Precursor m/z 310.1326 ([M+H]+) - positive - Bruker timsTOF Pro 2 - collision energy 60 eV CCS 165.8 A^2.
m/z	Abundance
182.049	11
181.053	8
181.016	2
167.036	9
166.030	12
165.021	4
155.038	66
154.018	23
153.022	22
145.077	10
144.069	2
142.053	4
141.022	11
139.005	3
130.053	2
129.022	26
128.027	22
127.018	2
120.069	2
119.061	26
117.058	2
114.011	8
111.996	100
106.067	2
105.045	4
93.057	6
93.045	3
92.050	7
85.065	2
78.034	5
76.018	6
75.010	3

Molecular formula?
C15H20ClN3O2
What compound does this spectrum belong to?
1-[4-(3-chloropyridin-2-yl)piperazin-1-yl]-2-cyclopropyl-2-hydroxypropan-1-one
SMILES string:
C(=O)(N1CCN(c2ncccc2Cl)CC1)C(C)(O)C1CC1
